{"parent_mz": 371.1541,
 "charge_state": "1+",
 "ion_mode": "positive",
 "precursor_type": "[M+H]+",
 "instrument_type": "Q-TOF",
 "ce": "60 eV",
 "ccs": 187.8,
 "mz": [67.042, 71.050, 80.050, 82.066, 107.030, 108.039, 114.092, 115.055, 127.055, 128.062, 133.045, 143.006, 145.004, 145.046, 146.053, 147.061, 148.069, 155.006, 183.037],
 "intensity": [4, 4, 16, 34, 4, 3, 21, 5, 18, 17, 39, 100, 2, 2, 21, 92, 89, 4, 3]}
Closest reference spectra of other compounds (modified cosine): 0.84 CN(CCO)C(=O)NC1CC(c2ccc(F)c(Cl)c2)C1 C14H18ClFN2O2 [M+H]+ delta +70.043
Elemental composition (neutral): C18H24ClFN2O3
Give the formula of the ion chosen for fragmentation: C18H25ClFN2O3+
Does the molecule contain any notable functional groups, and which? methoxy, urea, benzene ring, pyrrolidine, aryl fluoride, aryl chloride
Structure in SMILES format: COCC1CC(OC)CN1C(=O)NC(c1ccc(F)c(Cl)c1)C1CC1
